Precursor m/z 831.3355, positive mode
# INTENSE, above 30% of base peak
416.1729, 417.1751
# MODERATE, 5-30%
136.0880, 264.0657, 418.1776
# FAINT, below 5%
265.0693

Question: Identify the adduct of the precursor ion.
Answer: [2M+H]+
Question: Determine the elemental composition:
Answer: C23H21N5O3
Question: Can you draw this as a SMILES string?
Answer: Cc1nc2n(n1)CCCC2NC(=O)c1ccc(CN2C(=O)c3ccccc3C2=O)cc1
Question: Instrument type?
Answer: Bruker timsTOF Pro 2
Question: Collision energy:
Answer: 20/40/60 eV combined
Question: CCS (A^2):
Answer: 268.5
